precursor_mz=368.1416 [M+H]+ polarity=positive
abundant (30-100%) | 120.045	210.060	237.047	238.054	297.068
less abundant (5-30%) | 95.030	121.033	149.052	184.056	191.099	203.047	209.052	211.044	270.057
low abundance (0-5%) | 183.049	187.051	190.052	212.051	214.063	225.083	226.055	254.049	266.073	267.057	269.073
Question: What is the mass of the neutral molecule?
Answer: 367.1332
Question: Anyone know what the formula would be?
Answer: C20H18FN3O3
Question: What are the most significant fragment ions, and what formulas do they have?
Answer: 297.068 C16H10FN2O3+, 237.047 C14H6FN2O+, 210.060 C13H7FN2+
Question: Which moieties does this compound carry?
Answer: ester; methoxy; benzene ring; pyrrolidine; pyrimidine; aryl fluoride
Question: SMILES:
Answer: c1(=O)c2ccc(C(=O)OC)cc2nc(N2CCCC2)n1-c1ccc(F)cc1
Question: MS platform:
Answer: Bruker timsTOF Pro 2
Question: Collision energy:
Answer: 60 eV
Question: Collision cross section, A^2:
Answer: 189.3
